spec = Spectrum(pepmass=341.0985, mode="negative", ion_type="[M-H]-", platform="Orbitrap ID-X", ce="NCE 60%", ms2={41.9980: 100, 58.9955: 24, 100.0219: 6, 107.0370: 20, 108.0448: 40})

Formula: C15H22N2O3S2
Fragments: 108.0448 C6H6NO-; 58.9955 C2H3S-; 41.9980 CNO-
Smiles: C1SCCSCC1(O)CNC(=O)Nc1ccccc1OCC
